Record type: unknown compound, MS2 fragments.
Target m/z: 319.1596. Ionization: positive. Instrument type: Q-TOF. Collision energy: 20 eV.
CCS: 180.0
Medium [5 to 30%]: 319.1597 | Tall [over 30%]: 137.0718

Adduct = [M+H]+
Formula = C16H22N4OS
Smiles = Cc1nn(C)c(C)c1C(=O)N1CCN(Cc2ccsc2)CC1
